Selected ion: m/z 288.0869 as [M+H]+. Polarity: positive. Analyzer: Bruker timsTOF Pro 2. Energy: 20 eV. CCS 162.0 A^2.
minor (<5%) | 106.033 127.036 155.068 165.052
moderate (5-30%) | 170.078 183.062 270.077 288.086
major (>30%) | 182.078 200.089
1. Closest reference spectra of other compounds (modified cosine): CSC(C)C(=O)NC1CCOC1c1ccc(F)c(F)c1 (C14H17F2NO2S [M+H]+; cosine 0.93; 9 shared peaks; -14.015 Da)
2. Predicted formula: C13H15F2NO2S
3. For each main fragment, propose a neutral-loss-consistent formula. 270.077 C13H14F2NOS+; 200.089 C10H12F2NO+; 183.062 C10H9F2O+; 182.078 C10H10F2N+; 170.078 C9H10F2N+; 165.052 C10H7F2+; 127.036 C7H5F2+
4. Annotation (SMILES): Fc1cc(C2OCCC2NC(=O)CSC)ccc1F
